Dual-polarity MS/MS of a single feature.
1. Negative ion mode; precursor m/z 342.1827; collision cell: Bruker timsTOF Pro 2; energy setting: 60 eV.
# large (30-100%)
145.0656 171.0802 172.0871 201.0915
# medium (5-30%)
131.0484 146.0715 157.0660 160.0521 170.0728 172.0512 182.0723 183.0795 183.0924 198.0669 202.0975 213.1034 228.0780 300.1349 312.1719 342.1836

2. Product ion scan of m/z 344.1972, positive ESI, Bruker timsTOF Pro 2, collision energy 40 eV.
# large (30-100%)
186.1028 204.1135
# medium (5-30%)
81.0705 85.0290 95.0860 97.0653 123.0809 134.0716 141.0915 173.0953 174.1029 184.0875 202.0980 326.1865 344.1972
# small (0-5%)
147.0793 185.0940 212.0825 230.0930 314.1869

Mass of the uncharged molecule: 343.1900 from 342.1827 as [M-H]-, 343.1899 from 344.1972 as [M+H]+.
Top-ranked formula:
C19H25N3O3
Main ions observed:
from the [M+H]+ precursor, 204.1135 C11H14N3O+; 186.1028 C11H12N3+; 123.0809 C8H11O+; 97.0653 C6H9O+; 95.0860 C7H11+
Structure, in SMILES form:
O=C(CCC1CCCCO1)Nc1ccc2[nH]c(C3CCCO3)nc2c1
